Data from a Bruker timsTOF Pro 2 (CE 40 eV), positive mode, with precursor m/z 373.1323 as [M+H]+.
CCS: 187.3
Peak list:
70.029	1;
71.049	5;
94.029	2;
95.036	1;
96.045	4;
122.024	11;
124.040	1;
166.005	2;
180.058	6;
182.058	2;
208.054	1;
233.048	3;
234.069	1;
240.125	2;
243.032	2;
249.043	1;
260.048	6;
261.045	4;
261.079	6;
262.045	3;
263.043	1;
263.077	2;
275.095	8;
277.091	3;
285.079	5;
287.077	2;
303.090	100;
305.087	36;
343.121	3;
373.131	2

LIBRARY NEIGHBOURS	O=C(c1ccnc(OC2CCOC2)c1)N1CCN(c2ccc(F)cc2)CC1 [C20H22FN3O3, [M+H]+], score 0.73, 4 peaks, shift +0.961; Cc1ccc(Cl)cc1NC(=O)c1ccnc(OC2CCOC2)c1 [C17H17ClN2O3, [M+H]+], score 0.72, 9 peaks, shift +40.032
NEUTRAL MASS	372.1241
FORMULA	C20H21ClN2O3
SMILES	O=C(c1ccnc(OC2CCOC2)c1)N1CCCCc2c(Cl)cccc21
